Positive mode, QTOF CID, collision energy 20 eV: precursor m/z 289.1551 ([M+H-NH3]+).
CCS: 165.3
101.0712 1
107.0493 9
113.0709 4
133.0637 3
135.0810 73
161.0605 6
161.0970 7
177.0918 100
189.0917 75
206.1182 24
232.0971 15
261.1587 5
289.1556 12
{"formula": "C16H23N3O3", "smiles": "CCOc1ccc(CC(CNC(=O)NC2CC2)C(N)=O)cc1"}
